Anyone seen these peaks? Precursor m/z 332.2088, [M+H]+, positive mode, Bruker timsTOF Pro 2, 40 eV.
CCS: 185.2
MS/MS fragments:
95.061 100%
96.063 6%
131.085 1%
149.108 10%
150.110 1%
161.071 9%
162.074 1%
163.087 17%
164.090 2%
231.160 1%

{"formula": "C17H25N5O2", "groups": "amide, methoxy, pyrazole", "smiles": "COCCN(Cc1ccnn1C)C(=O)c1nn(C)c2c1CCCC2"}
